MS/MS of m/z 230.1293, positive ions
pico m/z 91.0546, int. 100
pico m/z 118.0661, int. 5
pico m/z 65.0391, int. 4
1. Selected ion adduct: [M+H-CH3OH]+
2. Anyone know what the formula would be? C14H19N3O2
3. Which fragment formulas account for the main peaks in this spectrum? 118.0661 C8H8N+, 91.0546 C7H7+
4. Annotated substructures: methoxy, benzene ring
5. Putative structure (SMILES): COCc1ccc(CNc2nnc(C(C)C)o2)cc1
6. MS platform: Bruker timsTOF Pro 2
7. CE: 40 eV
8. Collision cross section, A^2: 155.5
